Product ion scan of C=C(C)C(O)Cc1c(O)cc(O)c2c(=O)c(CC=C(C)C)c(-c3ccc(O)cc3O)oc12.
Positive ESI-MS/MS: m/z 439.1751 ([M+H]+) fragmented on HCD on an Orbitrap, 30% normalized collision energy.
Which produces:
**major (> 30 %)** 365.1021
**moderate (5–30 %)** 311.0555, 421.1646, 439.1750
**minor (≤ 5 %)** 323.0546, 323.0929, 367.1180, 383.1129
